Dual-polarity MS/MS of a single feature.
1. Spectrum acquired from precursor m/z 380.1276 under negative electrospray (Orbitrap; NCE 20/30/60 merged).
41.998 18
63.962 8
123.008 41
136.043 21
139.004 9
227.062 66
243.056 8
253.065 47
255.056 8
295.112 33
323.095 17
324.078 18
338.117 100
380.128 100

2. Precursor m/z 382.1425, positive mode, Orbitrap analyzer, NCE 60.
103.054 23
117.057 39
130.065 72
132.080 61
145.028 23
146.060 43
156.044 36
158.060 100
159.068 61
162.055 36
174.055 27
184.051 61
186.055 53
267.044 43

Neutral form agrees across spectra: 381.1349 from 380.1276 as [M-H]-; 381.1352 from 382.1425 as [M+H]+.
Question: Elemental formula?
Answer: C17H23N3O5S
Question: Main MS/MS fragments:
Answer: from the [M+H]+ precursor, 186.055 C11H8NO2+; 159.068 C10H9NO+; 158.060 C10H8NO+; 156.044 C10H6NO+
Question: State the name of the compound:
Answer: N-{4-[3-(TERT-BUTYLSULFAMOYL)-4-METHOXYPHENYL]-3-METHYL-1,2-OXAZOL-5-YL}ACETAMIDE
Question: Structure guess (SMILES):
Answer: COc1ccc(-c2c(C)noc2NC(C)=O)cc1S(=O)(=O)NC(C)(C)C
